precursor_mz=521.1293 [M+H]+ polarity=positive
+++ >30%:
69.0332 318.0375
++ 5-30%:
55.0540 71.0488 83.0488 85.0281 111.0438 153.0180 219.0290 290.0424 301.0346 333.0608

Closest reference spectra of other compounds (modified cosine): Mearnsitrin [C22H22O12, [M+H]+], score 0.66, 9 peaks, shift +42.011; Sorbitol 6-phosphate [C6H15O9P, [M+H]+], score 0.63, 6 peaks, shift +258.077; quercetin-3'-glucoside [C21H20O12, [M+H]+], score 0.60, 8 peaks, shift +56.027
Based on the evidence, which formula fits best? C24H24O13
Ion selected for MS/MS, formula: C24H25O13+
Major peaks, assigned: 318.0375 C15H10O8+, 83.0488 C5H7O+, 69.0332 C4H5O+
Diagnostic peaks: 153.0180 = flavonoid A-ring RDA ion (1,3A+)
Class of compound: Flavonoid glycosides
2D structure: COc1c(O)cc(-c2oc3cc(O)cc(O)c3c(=O)c2OC2OC(C)C(OC(C)=O)C(O)C2O)cc1O
Biological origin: Syzygium cumini
Instrument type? Orbitrap ID-X
Collision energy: NCE 60
